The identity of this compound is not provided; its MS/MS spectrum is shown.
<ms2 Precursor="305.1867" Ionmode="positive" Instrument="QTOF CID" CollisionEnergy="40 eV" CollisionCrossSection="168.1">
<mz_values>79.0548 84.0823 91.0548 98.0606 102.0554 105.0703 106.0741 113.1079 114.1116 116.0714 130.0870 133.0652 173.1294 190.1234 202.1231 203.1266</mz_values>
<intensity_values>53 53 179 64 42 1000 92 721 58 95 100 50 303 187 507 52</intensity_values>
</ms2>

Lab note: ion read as [M+H]+, so M = 305.1867 - 1.0073 = 304.1794 Da.
10 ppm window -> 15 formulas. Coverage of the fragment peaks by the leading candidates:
C17H24N2O3 +2.4 ppm, 95%
C11H25N6O2P +5.8 ppm, 95%
C10H21FN8O2 +7.5 ppm, 95%
Fragment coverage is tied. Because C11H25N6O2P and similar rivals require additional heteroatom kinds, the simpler C17H24N2O3 is chosen (+2.4 ppm; RDBE 7).
With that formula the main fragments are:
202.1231 C13H16NO+, loss of C4H9NO2
190.1234 C12H16NO+, loss of C5H9NO2
173.1294 C8H17N2O2+, loss of C9H8O
113.1079 C6H13N2+, loss of C11H12O3
105.0703 C8H9+, loss of C9H16N2O3
Verdict: 3-[4-(3-phenylpropanoyl)-1,4-diazepan-1-yl]propanoic acid, formula C17H24N2O3, SMILES O=C(O)CCN1CCCN(C(=O)CCc2ccccc2)CC1.
